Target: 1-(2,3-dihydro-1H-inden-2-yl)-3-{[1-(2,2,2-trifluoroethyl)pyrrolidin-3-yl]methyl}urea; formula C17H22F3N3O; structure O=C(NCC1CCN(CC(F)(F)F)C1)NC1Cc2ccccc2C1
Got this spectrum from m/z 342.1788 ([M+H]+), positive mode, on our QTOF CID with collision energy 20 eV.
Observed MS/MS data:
342.1793=12%(C17H23F3N3O+) 209.0905=100%(C8H12F3N2O+) 183.1110=8%(C7H14F3N2+) 166.0845=4%(C7H11F3N+) 164.0689=3%(C7H9F3N+) 134.0970=24%(C9H12N+) 117.0702=4%(C9H9+)
CCS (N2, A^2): 179.6
